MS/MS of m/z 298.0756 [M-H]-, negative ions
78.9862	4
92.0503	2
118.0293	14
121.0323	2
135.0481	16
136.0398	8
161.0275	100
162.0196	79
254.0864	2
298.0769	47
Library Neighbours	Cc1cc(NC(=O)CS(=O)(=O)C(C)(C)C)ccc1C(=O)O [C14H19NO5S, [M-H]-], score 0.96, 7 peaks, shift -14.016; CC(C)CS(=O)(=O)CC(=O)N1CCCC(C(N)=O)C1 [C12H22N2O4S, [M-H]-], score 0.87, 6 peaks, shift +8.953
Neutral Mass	299.0827
Candidate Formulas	C9H13F4N5S (+0.3 ppm), C13H17NO5S (+0.4 ppm), C10H18FNO6S (-3.4 ppm), C9H10F5N5O (+7.8 ppm), C17H17NS2 (+8.8 ppm); 38 CHNOPSFCl formulas within 10 ppm
Formula	C13H17NO5S
Fragments	162.0196 C8H4NO3-; 161.0275 C6H9O3S-; 136.0398 C7H6NO2-; 135.0481 C5H11O2S-; 118.0293 C7H4NO-; 78.9862 CH3O2S-
Smiles	CC(C)(C)S(=O)(=O)CC(=O)Nc1cccc(C(=O)O)c1
Name	3-[2-(2-methylpropane-2-sulfonyl)acetamido]benzoic acid
Instrument	Bruker timsTOF Pro 2
Collision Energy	20 eV
Ccs	168.2
